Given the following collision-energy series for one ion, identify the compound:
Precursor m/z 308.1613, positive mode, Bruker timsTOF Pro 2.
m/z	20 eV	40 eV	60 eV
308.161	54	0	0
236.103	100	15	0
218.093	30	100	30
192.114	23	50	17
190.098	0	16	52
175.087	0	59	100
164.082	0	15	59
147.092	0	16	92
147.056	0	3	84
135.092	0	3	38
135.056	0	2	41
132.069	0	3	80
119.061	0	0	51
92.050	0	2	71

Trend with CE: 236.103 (C11H14N3O3+) dominant early, 175.087 (C10H11N2O+) dominant late.
ADDUCT	[M+H]+
FRAGMENTS	236.103 C11H14N3O3+, 218.093 C11H12N3O2+, 192.114 C10H14N3O+, 190.098 C10H12N3O+, 175.087 C10H11N2O+, 164.082 C8H10N3O+, 147.092 C9H11N2+, 147.056 C8H7N2O+
FORMULA	C15H21N3O4
SMILES	Cc1nc(C2CCN(C(=O)OCC3CC3)CC2)[nH]c1C(=O)O
NAME	2-{1-[(cyclopropylmethoxy)carbonyl]piperidin-4-yl}-4-methyl-1H-imidazole-5-carboxylic acid
